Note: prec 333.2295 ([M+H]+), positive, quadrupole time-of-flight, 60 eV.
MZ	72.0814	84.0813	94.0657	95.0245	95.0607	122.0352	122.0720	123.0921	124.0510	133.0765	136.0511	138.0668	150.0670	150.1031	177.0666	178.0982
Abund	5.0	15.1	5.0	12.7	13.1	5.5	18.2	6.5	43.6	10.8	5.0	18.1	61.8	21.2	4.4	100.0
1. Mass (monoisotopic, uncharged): 332.2212
2. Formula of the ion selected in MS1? C18H29N4O2+
3. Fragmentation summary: 178.0982 C9H12N3O+; 150.1031 C8H12N3+; 150.0670 C7H8N3O+; 138.0668 C6H8N3O+; 124.0510 C5H6N3O+; 122.0720 C6H8N3+; 95.0607 C5H7N2+; 84.0813 C5H10N+
4. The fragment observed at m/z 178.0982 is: C9H12N3O+
5. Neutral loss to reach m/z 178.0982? C9H17NO
6. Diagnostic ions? 84.0813 = tetrahydropyridinium (piperidine type)
7. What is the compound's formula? C18H28N4O2
8. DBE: 7
9. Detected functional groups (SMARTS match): amide, aniline nitrogen, piperidine, pyrrolidine
10. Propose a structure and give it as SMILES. CC(C)COc1cncc(N2CCCC(C(=O)N3CCCC3)C2)n1
